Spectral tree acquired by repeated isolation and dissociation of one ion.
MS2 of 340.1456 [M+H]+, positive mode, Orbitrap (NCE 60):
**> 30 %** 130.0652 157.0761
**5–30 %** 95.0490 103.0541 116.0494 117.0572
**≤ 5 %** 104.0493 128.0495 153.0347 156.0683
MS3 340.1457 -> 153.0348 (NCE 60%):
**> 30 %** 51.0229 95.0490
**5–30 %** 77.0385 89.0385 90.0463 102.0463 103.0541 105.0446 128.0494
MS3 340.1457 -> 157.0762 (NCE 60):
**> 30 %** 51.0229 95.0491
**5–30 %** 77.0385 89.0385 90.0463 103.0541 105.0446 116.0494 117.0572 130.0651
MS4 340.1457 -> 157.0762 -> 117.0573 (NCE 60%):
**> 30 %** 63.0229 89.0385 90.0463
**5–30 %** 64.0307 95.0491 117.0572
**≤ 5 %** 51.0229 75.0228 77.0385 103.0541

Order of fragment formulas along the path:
C19H19FN3O2+ -(C11H13N3)-> C8H6FO2+
C19H19FN3O2+ -(C9H10FNO2)-> C10H9N2+ -(C2H2N)-> C8H7N+
Formula	C19H18FN3O2
Smiles	COc1cccc(C(=O)N(C)Cc2ccn(-c3ccccc3)n2)c1F
